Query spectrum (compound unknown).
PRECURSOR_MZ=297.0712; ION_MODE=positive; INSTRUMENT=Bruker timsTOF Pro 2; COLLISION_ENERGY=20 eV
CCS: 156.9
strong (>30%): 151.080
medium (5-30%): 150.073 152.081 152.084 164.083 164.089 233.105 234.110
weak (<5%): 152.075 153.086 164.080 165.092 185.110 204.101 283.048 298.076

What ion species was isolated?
[M+H]+
Elemental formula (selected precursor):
C13H14FN2O3S+
Which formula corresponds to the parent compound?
C13H13FN2O3S
Functional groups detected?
aniline nitrogen, sulfonamide, benzene ring, aryl fluoride
Structure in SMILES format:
O=S(=O)(Cc1ccon1)N1CCCc2ccc(F)cc21
